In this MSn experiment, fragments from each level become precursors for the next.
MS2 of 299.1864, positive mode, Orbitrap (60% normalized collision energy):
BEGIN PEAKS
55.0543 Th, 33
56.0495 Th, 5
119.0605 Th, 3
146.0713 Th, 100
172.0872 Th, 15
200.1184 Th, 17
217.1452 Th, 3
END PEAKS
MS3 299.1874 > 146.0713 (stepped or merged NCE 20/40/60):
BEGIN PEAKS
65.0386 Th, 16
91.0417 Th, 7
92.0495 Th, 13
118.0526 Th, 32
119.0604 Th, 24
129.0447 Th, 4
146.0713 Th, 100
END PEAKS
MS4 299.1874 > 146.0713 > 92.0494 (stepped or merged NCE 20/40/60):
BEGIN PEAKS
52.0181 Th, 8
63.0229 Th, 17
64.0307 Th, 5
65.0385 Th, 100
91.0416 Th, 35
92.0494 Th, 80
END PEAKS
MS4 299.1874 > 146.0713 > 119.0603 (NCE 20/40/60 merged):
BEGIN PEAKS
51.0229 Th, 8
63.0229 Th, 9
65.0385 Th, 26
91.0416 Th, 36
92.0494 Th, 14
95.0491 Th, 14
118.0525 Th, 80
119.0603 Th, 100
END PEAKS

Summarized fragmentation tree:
C17H23N4O+ -(C9H15NO)-> C8H8N3+ -(C2H2N2)-> C6H6N+
C17H23N4O+ -(C9H15NO)-> C8H8N3+ -(CHN)-> C7H7N2+
Which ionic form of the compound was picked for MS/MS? [M+H]+
Assigned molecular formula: C17H22N4O
Elucidated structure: O=C(NC1CCN(c2nc3ccccc3[nH]2)CC1)C1CCC1
